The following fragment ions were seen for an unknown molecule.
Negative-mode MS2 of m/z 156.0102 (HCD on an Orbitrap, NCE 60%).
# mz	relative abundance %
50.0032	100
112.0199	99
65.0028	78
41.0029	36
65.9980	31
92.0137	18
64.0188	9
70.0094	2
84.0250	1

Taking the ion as [M-H]-, the neutral mass is 156.0102 + 1.0073 = 157.0175 Da.
Within 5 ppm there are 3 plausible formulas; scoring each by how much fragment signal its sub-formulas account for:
C6H4FNO3 -0.3 ppm, 100%
C3H9Cl2N3 +0.8 ppm, 0%
C4H6F3NS +1.1 ppm, 1%
Discriminating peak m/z 112.0199: C6H4FNO3 explains as C5H3FNO-; C4H6F3NS has no candidate.
On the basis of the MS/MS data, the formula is C6H4FNO3 (-0.3 ppm; 5 rings and double bonds).
Major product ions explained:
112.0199 C5H3FNO-, loss of carbon dioxide (CO2)
92.0137 C5H2NO-, loss of CHFO2
64.0188 C4H2N-, loss of C2HFO3
The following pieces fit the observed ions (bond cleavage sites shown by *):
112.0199 *c1c[nH]cc(F)c1=O
92.0137 *c1c[nH]cc(*)c1=O
On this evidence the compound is 5-fluoro-4-hydroxypyridine-3-carboxylic acid (C6H4FNO3), SMILES O=C(O)c1c[nH]cc(F)c1=O.
